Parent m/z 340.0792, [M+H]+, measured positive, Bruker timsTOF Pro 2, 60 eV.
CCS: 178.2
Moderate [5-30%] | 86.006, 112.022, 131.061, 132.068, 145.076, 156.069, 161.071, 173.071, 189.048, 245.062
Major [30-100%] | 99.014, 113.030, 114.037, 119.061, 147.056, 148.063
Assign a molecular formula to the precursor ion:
C14H18N3O3S2+
Peak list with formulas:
148.063 C8H8N2O+, 119.061 C7H7N2+, 114.037 C5H8NS+
Predicted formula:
C14H17N3O3S2
Rings/DBs:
8
Suggested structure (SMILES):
CCc1ncc(C(=O)Nc2ccccc2N(C)S(C)(=O)=O)s1
Exam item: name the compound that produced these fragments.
2-ethyl-N-[2-(N-methylmethanesulfonamido)phenyl]-1,3-thiazole-5-carboxamide
